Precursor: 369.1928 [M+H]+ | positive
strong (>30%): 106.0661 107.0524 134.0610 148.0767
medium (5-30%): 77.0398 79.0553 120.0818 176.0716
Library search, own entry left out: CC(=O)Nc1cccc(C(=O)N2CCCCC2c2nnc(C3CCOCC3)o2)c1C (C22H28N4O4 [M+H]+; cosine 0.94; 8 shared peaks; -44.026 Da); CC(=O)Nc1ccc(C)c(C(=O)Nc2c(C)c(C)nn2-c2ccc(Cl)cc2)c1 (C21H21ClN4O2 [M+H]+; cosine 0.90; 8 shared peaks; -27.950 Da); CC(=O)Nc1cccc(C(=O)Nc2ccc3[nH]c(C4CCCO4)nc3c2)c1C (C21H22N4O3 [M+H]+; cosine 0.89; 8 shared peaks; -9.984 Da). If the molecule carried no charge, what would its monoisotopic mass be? 368.1848. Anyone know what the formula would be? C20H24N4O3. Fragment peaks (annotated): 176.0716 C10H10NO2+, 148.0767 C9H10NO+, 134.0610 C8H8NO+, 106.0661 C7H8N+, 77.0398 C6H5+. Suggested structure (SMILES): CC(=O)Nc1cccc(C(=O)NCc2cccc(N3CCOCC3)n2)c1C. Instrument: Bruker timsTOF Pro 2. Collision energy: 60 eV. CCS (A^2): 193.8.
